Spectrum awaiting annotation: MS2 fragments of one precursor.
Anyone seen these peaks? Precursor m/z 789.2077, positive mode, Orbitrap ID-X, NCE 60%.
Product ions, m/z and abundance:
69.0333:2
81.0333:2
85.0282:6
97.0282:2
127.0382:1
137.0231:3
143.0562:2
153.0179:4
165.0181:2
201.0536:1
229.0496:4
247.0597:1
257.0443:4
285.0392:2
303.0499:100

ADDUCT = [M+H]+
DIAGNOSTIC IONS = 153.0179 = flavonoid A-ring RDA ion (1,3A+)
FORMULA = C33H40O22
NP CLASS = Shikimates and Phenylpropanoids > Flavonoids
GROUPS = phenol, alcohol, glycoside, benzene ring
NAME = Quercetin 3-O-beta-D-glucose-7-O-beta-D-gentiobioside
SMILES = O=c1c(OC2OC(CO)C(O)C(O)C2O)c(-c2ccc(O)c(O)c2)oc2cc(OC3OC(COC4OC(CO)C(O)C(O)C4O)C(O)C(O)C3O)cc(O)c12
REPORTED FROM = Gleditsia triacanthos
